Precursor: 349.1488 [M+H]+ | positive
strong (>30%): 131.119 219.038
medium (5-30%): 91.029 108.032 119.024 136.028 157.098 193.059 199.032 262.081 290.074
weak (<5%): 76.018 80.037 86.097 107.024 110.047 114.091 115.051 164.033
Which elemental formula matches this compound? C14H19F3N4O3. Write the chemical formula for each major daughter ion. 219.038 C8H6F3N2O2+; 131.119 C6H15N2O+; 119.024 C6H3N2O+. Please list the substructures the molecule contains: amide; urea; pyridine; trifluoromethyl. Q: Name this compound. N-propyl-2-({[6-(2,2,2-trifluoroethoxy)pyridin-3-yl]carbamoyl}amino)propanamide. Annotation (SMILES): CCCNC(=O)C(C)NC(=O)Nc1ccc(OCC(F)(F)F)nc1. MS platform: Bruker timsTOF Pro 2. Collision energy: stepped 20/40/60 eV. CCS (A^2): 185.0.
